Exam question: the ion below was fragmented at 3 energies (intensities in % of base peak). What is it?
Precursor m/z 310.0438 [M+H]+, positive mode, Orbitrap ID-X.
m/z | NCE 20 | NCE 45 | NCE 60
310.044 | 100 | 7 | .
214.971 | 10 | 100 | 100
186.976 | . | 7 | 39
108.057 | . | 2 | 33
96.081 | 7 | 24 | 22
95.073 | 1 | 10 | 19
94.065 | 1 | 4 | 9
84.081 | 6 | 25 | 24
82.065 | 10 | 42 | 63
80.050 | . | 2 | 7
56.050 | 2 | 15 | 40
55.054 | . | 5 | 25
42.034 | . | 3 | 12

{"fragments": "84.081 C5H10N+; 82.065 C5H8N+; 56.050 C3H6N+; 55.054 C4H7+; 42.034 C2H4N+", "formula": "C14H16BrNO2", "class": "Organoheterocyclic compounds > Benzofurans", "name": "Brofaromine", "smiles": "COc1cc(Br)c2oc(C3CCNCC3)cc2c1"}
